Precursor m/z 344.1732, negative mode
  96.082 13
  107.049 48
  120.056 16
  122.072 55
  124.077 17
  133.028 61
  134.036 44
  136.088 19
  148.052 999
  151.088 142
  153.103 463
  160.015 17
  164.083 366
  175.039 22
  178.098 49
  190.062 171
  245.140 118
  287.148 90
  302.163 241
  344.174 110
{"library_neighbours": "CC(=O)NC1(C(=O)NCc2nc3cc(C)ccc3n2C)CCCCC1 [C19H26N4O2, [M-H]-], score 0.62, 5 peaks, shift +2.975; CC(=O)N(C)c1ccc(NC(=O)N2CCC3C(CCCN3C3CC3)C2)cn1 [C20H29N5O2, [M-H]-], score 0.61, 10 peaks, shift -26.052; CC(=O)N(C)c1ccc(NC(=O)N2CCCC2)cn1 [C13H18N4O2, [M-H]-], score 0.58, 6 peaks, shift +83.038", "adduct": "[M-H]-", "formula": "C17H23N5O3", "precursor_ion": "C17H22N5O3-", "fragments": "302.163 C15H20N5O2-, 245.140 C13H17N4O-, 190.062 C9H8N3O2-, 164.083 C8H10N3O-, 153.103 C8H13N2O-, 151.088 C8H11N2O-, 148.052 C7H6N3O-, 133.028 C8H5O2-", "groups": "amide, lactam, urea, pyridine, piperidine", "smiles": "CC(=O)N(C)c1ccc(NC(=O)N2CCCC3C(=O)N(C)CC32)cn1", "instrument": "Bruker timsTOF Pro 2", "collision_energy": "40 eV", "ccs": "192.2"}
